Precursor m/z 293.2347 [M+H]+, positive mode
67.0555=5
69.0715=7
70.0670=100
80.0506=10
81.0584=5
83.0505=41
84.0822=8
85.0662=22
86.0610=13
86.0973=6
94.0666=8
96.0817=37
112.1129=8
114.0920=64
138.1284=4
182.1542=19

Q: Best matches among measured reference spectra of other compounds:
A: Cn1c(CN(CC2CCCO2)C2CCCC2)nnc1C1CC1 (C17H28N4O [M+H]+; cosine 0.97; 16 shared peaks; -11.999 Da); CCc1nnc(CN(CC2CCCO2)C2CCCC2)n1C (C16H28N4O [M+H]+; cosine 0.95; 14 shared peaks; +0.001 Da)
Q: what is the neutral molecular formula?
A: C16H28N4O
Q: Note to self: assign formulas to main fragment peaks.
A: 182.1542 C11H20NO+; 114.0920 C6H12NO+; 112.1129 C7H14N+; 96.0817 C6H10N+; 85.0662 C5H9O+; 83.0505 C5H7O+; 80.0506 C5H6N+; 70.0670 C4H8N+
Q: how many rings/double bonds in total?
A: 5
Q: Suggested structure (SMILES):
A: n1(CC)c(C)nnc1CN(CC1CCCO1)C1CCCC1
Q: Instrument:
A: Bruker timsTOF Pro 2
Q: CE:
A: 60 eV
